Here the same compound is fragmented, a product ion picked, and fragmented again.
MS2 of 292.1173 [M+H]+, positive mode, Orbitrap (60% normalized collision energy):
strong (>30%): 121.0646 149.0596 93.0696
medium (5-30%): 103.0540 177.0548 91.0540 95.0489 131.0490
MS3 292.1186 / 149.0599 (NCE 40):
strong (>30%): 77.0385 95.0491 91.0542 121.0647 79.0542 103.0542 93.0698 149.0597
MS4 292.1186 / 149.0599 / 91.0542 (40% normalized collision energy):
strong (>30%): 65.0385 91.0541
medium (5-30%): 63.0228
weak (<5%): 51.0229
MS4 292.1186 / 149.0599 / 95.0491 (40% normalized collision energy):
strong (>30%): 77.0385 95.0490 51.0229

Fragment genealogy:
C15H18NO5+, minus C6H9NO3 gives C9H9O2+, minus C2H2O2 gives C7H7+
C15H18NO5+, minus C6H9NO3 gives C9H9O2+, minus C3H2O gives C6H7O+
{"formula": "C15H17NO5", "smiles": "O=C(NC(C(=O)O)c1ccc2c(c1)CCO2)C1CCCO1"}
